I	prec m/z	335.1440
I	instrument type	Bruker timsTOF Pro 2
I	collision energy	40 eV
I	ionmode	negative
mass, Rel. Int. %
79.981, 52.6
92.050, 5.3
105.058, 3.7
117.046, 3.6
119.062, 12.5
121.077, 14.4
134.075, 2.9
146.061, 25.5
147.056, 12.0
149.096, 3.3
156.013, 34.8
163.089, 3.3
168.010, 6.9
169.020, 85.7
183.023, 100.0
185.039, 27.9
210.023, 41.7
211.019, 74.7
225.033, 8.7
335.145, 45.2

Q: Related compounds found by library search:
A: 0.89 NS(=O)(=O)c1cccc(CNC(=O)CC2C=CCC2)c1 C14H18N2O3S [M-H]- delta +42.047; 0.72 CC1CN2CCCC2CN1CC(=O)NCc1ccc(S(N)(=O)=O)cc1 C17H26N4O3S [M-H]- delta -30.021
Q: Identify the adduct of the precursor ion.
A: [M-H]-
Q: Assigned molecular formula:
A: C17H24N2O3S
Q: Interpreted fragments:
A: 210.023 C9H8NO3S-, 183.023 C7H7N2O2S-, 169.020 C7H7NO2S-, 156.013 C6H6NO2S-, 79.981 H2NO2S-
Q: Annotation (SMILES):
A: CC(C)=CC1C(C(=O)NCc2cccc(S(N)(=O)=O)c2)C1(C)C
